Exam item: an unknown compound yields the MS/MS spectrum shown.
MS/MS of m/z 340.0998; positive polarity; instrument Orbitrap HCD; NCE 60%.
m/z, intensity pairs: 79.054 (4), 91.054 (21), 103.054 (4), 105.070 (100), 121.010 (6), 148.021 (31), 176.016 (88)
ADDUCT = [M+H]+
FORMULA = C19H17NO3S
SMILES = COC(=O)c1sc2ccccc2c1NC(=O)CCc1ccccc1
